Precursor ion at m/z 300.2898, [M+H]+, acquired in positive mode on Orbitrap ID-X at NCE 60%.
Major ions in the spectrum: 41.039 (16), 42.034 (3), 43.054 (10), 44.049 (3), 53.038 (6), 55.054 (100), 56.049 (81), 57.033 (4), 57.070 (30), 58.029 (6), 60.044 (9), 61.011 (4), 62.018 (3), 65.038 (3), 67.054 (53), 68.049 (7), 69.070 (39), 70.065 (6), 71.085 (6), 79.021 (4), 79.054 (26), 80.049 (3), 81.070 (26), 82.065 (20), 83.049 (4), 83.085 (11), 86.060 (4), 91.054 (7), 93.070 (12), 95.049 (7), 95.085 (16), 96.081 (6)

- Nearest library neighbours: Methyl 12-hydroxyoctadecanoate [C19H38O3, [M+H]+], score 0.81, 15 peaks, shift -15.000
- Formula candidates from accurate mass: C18H37NO2 (+0.3 ppm)
- Suggest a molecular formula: C18H37NO2
- Main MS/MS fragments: 69.070 C5H9+, 67.054 C5H7+, 57.070 C4H9+, 56.049 C3H6N+, 55.054 C4H7+
- Biosynthetic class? Fatty acids / Sphingolipids
- Which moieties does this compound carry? alcohol, primary amine, long alkyl chain
- Give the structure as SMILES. CCCCCCCCCCCCCC=CC(O)C(N)CO
- Record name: sphingosine
- Which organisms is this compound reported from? Homo sapiens
